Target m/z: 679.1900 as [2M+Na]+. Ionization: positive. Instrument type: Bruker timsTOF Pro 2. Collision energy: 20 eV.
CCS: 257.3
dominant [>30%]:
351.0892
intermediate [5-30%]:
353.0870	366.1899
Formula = C16H16N4O2S
